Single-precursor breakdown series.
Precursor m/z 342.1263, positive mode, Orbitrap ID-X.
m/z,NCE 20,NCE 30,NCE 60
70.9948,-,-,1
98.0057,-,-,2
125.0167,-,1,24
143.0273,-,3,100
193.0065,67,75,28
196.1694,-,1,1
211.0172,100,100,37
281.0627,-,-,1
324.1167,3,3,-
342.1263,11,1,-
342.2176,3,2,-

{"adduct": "[M+H]+", "fragments": "193.0065 C8H5N2O2S+; 125.0167 C5H5N2S+", "formula": "C18H19N3O2S", "smiles": "C(CC)Cc1ccc(NC(=O)c2cnc3scc(C)n3c2=O)cc1"}
